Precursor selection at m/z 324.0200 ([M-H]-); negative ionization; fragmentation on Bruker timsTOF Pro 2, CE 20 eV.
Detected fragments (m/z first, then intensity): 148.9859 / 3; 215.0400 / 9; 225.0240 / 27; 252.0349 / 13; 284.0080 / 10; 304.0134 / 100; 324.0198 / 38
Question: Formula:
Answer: C12H9F2N5S2
Question: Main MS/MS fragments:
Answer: 304.0134 C12H7FN5S2-, 284.0080 C12H6N5S2-
Question: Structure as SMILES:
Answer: FC(F)c1nnc(NCc2csc(-c3ccccn3)n2)s1
